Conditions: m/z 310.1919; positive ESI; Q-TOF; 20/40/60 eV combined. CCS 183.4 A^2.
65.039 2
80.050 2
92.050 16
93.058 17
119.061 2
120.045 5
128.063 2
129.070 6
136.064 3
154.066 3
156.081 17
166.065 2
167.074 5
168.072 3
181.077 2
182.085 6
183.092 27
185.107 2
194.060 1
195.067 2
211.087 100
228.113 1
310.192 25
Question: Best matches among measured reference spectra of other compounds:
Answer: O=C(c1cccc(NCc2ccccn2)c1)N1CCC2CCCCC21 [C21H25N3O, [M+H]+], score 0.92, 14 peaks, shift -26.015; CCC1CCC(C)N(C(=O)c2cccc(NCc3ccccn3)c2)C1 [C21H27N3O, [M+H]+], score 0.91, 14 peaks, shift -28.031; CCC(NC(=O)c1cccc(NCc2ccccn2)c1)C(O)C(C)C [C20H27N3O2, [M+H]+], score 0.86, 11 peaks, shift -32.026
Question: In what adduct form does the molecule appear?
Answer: [M+H]+
Question: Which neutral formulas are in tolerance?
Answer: C19H23N3O (+1.7 ppm), C9H21F2N9O (+2.9 ppm), C11H27N5O3S (+3.8 ppm), C15H29ClFNO2 (-8.0 ppm), C13H28ClN3O3 (+8.7 ppm); 16 CHNOPSFCl formulas within 10 ppm
Question: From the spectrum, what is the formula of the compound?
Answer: C19H23N3O
Question: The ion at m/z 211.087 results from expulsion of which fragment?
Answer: C6H13N
Question: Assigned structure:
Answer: O=C(NC1CCCCC1)c1cccc(NCc2ccccn2)c1
Question: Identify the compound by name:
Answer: N-cyclohexyl-3-{[(pyridin-2-yl)methyl]amino}benzamide
